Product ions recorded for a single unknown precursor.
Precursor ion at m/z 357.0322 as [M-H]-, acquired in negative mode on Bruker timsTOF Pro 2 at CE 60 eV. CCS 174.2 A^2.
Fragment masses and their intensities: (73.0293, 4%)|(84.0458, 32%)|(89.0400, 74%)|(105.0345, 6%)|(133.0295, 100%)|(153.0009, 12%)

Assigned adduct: [M-H]-. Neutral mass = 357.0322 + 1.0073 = 358.0395 Da.
Formula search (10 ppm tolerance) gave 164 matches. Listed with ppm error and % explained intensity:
C11H10N4O10 -0.6 ppm, 100%
C14H15ClN2O5S +1.3 ppm, 100%
C20H7FN2O4 +1.4 ppm, 100%
Fragment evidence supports C14H15ClN2O5S and C11H10N4O10 equally; accepted formula C14H15ClN2O5S at +1.3 ppm with RDBE 8.
Explained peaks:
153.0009 C7H5O2S-, loss of C7H9ClN2O3
133.0295 C8H5O2-, loss of C6H9ClN2O3S
105.0345 C7H5O-, loss of C7H9ClN2O4S
89.0400 C7H5-, loss of C7H9ClN2O5S
84.0458 C4H6NO-, loss of C10H8ClNO4S
Structural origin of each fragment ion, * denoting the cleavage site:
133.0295 *c1cc(*)c(C)c(C(=O)O)c1
84.0458 *c1onc(C)c1*
Result: 5-chloro-3-[(5-ethyl-3-methyl-1,2-oxazol-4-yl)sulfamoyl]-2-methylbenzoic acid | C14H15ClN2O5S | CCc1onc(C)c1NS(=O)(=O)c1cc(Cl)cc(C(=O)O)c1C
